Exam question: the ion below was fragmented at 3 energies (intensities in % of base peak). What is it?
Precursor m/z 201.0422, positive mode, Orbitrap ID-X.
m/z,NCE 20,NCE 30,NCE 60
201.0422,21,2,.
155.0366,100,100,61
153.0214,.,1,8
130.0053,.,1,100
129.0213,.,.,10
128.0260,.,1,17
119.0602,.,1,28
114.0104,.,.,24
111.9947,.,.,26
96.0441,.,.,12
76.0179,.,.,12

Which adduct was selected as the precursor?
[M+H]+
Major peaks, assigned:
155.0366 C7H8ClN2+, 119.0602 C7H7N2+, 114.0104 C5H5ClN+, 111.9947 C5H3ClN+, 76.0179 C5H2N+
Formula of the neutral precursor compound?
C8H9ClN2O2
Which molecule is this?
2-[(5-chloropyridin-2-yl)(methyl)amino]acetic acid
Write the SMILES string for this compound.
CN(CC(=O)O)c1ccc(Cl)cn1
